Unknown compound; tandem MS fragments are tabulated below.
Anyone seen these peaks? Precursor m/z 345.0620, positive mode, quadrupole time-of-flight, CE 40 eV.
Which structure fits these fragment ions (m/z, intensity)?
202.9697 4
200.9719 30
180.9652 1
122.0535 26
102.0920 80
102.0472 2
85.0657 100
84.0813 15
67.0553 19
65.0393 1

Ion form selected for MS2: [M+H]+
Neutral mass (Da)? 344.0536
Annotated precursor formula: C14H19BrFN2O2+
Annotated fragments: 200.9719 C8H7BrF+, 122.0535 C8H7F+, 102.0920 C5H12NO+, 85.0657 C5H9O+, 84.0813 C5H10N+, 67.0553 C5H7+
m/z 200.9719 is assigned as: C8H7BrF+
Mass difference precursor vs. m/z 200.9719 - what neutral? C6H12N2O2
MolecularFormula: C14H18BrFN2O2
Total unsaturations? 6
Identify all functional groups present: urea; benzene ring; aryl fluoride; aryl bromide
What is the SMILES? Fc1ccc(Br)cc1CCNC(=O)NC1CCCOC1
